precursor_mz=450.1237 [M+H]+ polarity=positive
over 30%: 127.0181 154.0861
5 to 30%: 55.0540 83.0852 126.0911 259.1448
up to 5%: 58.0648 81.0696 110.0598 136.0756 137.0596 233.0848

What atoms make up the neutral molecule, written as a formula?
C21H24ClN3O4S
Enter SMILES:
CCC1CC(C(=O)Nc2ccc(C)c(S(=O)(=O)Nc3ccc(Cl)cc3)c2)CC(=O)N1
Which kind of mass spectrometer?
Orbitrap ID-X
Which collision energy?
NCE 30%
